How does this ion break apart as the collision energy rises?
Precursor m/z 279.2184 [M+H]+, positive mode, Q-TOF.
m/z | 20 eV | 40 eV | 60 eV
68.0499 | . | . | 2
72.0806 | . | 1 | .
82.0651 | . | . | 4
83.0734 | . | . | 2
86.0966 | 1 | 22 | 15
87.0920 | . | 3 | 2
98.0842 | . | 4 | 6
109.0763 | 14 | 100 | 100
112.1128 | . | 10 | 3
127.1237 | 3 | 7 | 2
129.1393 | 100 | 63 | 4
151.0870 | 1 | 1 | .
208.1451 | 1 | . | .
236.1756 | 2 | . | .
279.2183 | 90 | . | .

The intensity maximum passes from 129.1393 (C7H17N2+) at low energy to 109.0763 (C6H9N2+) at high energy.
Fragments	129.1393 C7H17N2+, 112.1128 C7H14N+, 109.0763 C6H9N2+, 86.0966 C5H12N+
Formula	C15H26N4O
Smiles	CCC1CN(C)CCN1C(=O)CCc1cnn(C)c1C
